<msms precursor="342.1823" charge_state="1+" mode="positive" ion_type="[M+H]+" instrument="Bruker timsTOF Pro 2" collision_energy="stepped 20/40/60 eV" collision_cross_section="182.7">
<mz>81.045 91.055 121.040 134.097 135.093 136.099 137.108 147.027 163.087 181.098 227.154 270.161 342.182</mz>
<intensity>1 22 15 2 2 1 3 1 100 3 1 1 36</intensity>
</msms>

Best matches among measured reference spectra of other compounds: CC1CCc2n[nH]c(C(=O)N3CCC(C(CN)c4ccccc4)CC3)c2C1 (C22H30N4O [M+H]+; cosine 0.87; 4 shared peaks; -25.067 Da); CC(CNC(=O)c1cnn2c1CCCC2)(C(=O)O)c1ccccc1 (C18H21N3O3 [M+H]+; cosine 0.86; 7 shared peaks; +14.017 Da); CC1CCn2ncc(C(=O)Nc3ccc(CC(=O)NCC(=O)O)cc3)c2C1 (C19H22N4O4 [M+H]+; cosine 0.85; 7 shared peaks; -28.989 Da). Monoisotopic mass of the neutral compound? 341.1739. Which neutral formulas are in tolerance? C16H30ClF2NS (-1.6 ppm), C19H23N3O3 (+3.2 ppm), C9H21F6N7 (-3.6 ppm); 40 CHNOPSFCl formulas within 10 ppm. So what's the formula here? C19H23N3O3. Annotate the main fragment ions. 163.087 C9H11N2O+, 137.108 C8H13N2+, 121.040 C6H5N2O+, 91.055 C7H7+. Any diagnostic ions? 91.055 = benzyl/tropylium. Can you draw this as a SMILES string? CC1CCn2ncc(C(=O)N(Cc3ccccc3)C(C)C(=O)O)c2C1.
